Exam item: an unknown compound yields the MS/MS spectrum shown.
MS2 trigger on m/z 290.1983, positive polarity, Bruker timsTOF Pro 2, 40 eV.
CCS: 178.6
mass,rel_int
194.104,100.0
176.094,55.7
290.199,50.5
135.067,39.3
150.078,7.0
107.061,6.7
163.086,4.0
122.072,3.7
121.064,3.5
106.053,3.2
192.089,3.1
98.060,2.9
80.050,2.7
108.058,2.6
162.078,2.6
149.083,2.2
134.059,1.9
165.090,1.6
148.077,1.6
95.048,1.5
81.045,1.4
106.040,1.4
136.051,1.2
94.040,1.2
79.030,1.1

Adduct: [M+H]+. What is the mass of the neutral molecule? 289.1903. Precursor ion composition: C15H24N5O+. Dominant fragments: 194.104 C8H12N5O+, 192.089 C8H10N5O+, 176.094 C8H10N5+, 150.078 C6H8N5+, 135.067 C6H7N4+. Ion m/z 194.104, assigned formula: C8H12N5O+. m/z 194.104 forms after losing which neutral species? C7H12. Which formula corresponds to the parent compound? C15H23N5O. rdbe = 7. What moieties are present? aniline nitrogen. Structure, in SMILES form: Cc1nnc2ccc(NCCOC3CCCCCC3)nn12.
